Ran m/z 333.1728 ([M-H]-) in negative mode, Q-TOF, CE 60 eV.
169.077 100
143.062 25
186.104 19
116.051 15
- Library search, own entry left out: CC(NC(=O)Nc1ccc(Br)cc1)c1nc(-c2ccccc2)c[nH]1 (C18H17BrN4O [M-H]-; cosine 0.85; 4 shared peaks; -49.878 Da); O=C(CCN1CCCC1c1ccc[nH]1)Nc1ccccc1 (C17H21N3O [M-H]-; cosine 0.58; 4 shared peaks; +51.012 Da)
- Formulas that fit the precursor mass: C20H22N4O (+2.1 ppm), C13H19FN10 (+6.8 ppm), C17H32ClO2P (-8.3 ppm); 31 CHNOPSFCl formulas within 10 ppm
- What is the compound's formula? C20H22N4O
- Fragment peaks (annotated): 186.104 C11H12N3-, 169.077 C11H9N2-, 143.062 C9H7N2-
- Structure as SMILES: c1ccccc1CCNC(=O)NC(C)c1nc(-c2ccccc2)c[nH]1
